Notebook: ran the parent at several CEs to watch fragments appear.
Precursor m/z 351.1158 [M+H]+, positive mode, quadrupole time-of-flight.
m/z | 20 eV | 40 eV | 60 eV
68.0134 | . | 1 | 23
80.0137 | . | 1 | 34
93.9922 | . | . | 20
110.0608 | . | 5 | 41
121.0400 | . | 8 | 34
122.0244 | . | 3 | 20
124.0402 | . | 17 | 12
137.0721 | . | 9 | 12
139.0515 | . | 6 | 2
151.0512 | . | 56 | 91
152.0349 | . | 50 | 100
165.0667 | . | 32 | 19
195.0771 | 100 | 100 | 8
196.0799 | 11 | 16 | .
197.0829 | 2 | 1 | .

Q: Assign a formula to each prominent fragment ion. 121.0400 C6H5N2O+; 93.9922 C4NO2+; 80.0137 C4H2NO+; 68.0134 C3H2NO+. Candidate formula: C17H16F2N2O4. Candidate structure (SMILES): O=C(c1noc2c1COCC2)N1CCOCC1c1cc(F)cc(F)c1.
